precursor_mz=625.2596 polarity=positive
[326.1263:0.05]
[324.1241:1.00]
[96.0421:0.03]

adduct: [2M+Na]+
neutral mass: 301.1348
formula: C14H23NO4S
smiles: Cc1cc(C)c(C)c(S(=O)(=O)N(CCO)CCO)c1C
instrument: Bruker timsTOF Pro 2
collision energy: 20/40/60 eV combined
ccs: 244.6
